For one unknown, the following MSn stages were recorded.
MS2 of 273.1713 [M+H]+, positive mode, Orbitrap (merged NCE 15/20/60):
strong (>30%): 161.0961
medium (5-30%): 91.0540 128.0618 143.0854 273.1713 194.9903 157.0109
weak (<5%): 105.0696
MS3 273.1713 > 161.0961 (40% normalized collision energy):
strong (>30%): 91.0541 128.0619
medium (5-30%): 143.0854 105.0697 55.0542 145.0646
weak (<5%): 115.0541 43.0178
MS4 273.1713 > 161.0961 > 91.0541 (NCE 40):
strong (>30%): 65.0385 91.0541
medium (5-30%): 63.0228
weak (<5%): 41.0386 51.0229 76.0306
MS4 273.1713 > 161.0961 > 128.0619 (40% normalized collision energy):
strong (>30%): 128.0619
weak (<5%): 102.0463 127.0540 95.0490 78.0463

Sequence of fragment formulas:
C15H21N4O+ -(C4H8N4)-> C11H13O+ -(CH5O)-> C10H8+
1. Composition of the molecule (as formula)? C15H20N4O
2. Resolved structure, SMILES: CN(Cc1ncn[nH]1)C(=O)c1ccccc1C(C)(C)C
